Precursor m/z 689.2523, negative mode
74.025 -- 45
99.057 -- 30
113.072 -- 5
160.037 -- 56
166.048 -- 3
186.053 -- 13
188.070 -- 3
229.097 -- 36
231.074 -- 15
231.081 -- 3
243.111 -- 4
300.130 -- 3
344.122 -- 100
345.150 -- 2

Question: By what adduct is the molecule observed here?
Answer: [2M-H]-
Question: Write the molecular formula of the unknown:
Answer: C15H18F3N3O3
Question: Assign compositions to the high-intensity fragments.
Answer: 344.122 C15H17F3N3O3-, 99.057 C4H7N2O-, 74.025 C2H4NO2-
Question: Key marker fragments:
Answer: 74.025 = glycinate
Question: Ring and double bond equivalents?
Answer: 7
Question: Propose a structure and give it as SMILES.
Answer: O=C(O)CNC(=O)CN1CCN(c2ccc(C(F)(F)F)cc2)CC1
Question: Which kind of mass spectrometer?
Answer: Bruker timsTOF Pro 2
Question: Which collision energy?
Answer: 60 eV
Question: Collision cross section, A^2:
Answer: 251.2
